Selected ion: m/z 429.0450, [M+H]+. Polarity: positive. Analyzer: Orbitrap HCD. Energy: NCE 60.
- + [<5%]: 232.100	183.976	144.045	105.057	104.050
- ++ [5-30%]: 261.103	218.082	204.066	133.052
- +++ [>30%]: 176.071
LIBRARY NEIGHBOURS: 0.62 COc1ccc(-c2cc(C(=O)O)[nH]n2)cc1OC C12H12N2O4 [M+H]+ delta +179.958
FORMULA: C20H17BrN2O4
FRAGMENTS: 261.103 C17H13N2O+, 218.082 C12H12NO3+, 204.066 C11H10NO3+, 176.071 C10H10NO2+, 133.052 C8H7NO+
GROUPS: ester, amide, methoxy, benzene ring, pyridine, aryl bromide
SMILES: COC(=O)c1cc(OCC(=O)Nc2ccc(Br)cc2)c2cc(C)ccc2n1
